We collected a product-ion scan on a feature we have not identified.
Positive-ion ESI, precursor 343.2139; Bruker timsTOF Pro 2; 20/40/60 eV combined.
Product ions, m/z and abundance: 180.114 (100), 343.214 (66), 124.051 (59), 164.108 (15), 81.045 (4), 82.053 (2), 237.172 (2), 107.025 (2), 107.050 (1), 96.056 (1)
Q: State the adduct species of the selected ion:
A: [M+H]+
Q: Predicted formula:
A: C19H26N4O2
Q: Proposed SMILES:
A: C1c2ccccc2OCC(C)N1C(=O)Nc1cnn(CCCC)c1C
